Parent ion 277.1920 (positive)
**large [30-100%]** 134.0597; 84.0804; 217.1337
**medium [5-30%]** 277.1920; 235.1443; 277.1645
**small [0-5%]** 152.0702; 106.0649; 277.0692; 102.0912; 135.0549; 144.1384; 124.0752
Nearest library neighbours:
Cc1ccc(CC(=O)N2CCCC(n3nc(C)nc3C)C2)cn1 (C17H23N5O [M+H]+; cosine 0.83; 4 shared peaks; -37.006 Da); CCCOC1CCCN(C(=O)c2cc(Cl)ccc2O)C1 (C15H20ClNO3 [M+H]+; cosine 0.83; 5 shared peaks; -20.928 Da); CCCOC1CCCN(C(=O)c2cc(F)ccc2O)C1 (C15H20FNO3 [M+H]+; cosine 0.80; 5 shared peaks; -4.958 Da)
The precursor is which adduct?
[M+H]+
What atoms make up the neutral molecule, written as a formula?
C16H24N2O2
Losses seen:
C3H6 (propene) to 235.1443
In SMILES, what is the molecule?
CC(C)OC1CCN(C(=O)CCc2cccnc2)CC1
Instrument:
Orbitrap ID-X
Collision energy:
NCE 30
